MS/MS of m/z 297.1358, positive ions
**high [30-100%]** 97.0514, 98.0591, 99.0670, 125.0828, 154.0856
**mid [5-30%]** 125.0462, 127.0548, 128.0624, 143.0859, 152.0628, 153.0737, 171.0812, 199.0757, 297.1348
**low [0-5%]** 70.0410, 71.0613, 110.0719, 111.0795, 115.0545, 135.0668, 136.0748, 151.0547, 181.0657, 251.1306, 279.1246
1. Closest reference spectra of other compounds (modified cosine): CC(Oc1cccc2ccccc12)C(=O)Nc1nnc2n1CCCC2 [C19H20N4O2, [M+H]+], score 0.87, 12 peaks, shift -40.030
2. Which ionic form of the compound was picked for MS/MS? [M+H]+
3. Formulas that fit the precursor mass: C15H21ClN2O2 (-2.1 ppm), C10H18F2N4O4 (-3.7 ppm), C16H16N4O2 (+4.0 ppm), C8H20N6O4S (+6.2 ppm), C11H16F4N4O (+8.4 ppm); 30 CHNOPSFCl formulas within 10 ppm
4. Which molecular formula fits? C16H16N4O2
5. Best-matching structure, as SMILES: CC(Oc1cccc2ccccc12)C(=O)Nc1ncnn1C
6. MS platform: Bruker timsTOF Pro 2
7. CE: stepped 20/40/60 eV
8. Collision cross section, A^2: 165.3
